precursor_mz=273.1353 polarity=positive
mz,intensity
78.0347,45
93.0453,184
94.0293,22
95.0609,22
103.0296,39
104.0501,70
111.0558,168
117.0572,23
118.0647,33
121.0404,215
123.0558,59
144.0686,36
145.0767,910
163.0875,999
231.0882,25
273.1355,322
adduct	[M+H]+
candidate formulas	C14H16N4O2 (+2.6 ppm), C6H21ClN8S (-6.7 ppm), C9H22FN2O4P (-7.7 ppm); 20 CHNOPSFCl formulas within 10 ppm
formula	C14H16N4O2
precursor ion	C14H17N4O2+
name	N-(3-hydroxypyridin-2-yl)-2-[(propan-2-yl)amino]pyridine-3-carboxamide
smiles	CC(C)Nc1ncccc1C(=O)Nc1ncccc1O
instrument	Bruker timsTOF Pro 2
collision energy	stepped 20/40/60 eV
ccs	164.4
